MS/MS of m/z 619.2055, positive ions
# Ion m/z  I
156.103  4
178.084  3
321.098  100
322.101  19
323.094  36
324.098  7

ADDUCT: [2M+Na]+
FORMULA: C14H19ClN2O3
FRAGMENTS: 178.084 C8H13NNaO2+; 156.103 C8H14NO2+
RDBE: 6
SMILES: CCN(CC)C(=O)CCC(=O)Nc1cccc(Cl)c1O
INSTRUMENT: Bruker timsTOF Pro 2
COLLISION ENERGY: stepped 20/40/60 eV
CCS: 233.9
